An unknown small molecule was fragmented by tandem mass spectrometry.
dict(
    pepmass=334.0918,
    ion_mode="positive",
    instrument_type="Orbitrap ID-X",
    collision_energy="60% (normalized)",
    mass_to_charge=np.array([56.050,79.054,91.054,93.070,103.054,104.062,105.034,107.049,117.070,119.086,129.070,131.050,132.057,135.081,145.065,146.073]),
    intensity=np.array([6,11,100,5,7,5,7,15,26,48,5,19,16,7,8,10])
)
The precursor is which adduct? [M+H]+. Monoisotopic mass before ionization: 333.0846. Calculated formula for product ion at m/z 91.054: C7H7+. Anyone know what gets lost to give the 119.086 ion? C5H7F2NO4S. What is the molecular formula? C14H17F2NO4S. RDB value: 6. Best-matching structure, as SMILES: CC1(C)Cc2cccc(S(=O)(=O)N3CC(OC(F)F)C3)c2O1.
